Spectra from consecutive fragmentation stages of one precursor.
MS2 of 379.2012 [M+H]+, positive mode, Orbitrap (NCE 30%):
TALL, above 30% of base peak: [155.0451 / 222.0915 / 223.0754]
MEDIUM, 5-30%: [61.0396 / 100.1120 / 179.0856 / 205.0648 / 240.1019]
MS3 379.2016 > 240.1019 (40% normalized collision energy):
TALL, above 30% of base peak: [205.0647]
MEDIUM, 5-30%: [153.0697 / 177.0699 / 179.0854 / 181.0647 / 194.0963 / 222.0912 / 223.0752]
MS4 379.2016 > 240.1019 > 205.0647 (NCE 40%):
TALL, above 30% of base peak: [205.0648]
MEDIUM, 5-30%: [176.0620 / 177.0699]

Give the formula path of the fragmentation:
C23H27N2O3+ -(C8H13NO)-> C15H14NO2+ -(H5NO)-> C15H9O+
Q: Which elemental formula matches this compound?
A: C23H26N2O3
Q: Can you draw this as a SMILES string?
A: CC1=C(C(=O)OC2CCCCCC2)C(c2cccc3ccccc23)NC(=O)N1
